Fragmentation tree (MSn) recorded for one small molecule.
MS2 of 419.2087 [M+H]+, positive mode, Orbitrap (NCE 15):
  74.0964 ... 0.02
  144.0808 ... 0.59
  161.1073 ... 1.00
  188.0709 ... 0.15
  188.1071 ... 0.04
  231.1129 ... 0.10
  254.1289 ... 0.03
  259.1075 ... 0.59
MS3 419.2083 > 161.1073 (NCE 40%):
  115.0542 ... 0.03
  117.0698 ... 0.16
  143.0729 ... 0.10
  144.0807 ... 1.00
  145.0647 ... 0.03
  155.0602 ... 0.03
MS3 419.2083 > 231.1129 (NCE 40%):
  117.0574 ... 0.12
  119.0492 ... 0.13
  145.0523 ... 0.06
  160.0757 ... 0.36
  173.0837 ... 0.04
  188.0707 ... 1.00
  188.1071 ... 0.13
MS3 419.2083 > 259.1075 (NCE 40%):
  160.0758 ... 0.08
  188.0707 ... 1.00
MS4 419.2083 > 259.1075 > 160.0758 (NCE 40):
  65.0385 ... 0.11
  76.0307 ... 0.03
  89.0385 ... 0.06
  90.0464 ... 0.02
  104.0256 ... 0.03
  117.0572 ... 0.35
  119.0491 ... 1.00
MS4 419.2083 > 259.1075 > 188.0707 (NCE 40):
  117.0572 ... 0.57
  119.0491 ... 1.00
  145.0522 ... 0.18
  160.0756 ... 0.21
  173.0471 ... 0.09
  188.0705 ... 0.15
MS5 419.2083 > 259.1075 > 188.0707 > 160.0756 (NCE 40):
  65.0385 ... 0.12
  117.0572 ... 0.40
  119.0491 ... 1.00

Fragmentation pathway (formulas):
C24H27N4O3+ -(C14H14N2O3)-> C10H13N2+
C24H27N4O3+ -(C11H12N2O)-> C13H15N2O2+
C24H27N4O3+ -(C10H12N2)-> C14H15N2O3+ -(C4H5NO2)-> C10H10NO+
C24H27N4O3+ -(C10H12N2)-> C14H15N2O3+ -(C3H5NO)-> C11H10NO2+ -(CO)-> C10H10NO+
formula	C24H26N4O3
smiles	COc1ccc2c(c1)cc(C(=O)NC(C)C(=O)NCCc1c[nH]c3ccccc13)n2C
